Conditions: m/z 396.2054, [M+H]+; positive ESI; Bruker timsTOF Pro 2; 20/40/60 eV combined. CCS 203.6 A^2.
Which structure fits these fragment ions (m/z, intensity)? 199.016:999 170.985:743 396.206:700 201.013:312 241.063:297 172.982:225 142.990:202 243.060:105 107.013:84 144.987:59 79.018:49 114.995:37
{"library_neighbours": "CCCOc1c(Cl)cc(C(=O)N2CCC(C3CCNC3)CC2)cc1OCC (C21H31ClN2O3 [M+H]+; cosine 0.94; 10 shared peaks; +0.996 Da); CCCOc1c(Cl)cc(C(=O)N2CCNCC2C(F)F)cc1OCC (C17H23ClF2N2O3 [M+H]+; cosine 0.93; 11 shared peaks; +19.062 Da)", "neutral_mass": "395.1976", "formula": "C20H30ClN3O3", "smiles": "CCCOc1c(Cl)cc(C(=O)N2CCN(C3CCNC3)CC2)cc1OCC"}
